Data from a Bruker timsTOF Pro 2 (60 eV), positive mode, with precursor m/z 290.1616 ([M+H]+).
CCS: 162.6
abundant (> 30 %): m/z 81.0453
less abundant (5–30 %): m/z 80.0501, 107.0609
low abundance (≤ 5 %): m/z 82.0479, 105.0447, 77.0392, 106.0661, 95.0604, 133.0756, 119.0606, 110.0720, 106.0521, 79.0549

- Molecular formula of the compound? C14H19N5O2
- Neutral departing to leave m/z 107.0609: C8H13N3O2
- Structure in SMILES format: [nH]1ccc(CN(C)C(=O)C2CCCOC2c2cn[nH]c2)n1
